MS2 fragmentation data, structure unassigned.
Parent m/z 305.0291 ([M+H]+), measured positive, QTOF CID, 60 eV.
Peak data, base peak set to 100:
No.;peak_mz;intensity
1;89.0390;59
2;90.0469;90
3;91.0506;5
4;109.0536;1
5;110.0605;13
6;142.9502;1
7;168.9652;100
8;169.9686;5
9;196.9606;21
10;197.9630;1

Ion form [M+H]+; neutral M computed as 305.0291 - 1.0073 = 304.0218.
Allowing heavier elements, C14H13BrN2O fits at +2.3 ppm (RDBE 9).
Fragments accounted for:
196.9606 C8H6BrO+, loss of C6H8N2
168.9652 C7H6Br+, loss of C7H8N2O
90.0469 C7H6+, loss of C7H8BrN2O
89.0390 C7H5+, loss of C7H9BrN2O
Putative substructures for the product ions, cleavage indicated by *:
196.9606 *C(=O)c1cccc(C)c1Br
168.9652 *c1cccc(C)c1Br
90.0469 *c1cccc(C)c1*
89.0390 *c1cccc(C)c1*
Everything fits Cc1cc(NC(=O)c2cccc(C)c2Br)ccn1, a C14H13BrN2O molecule.
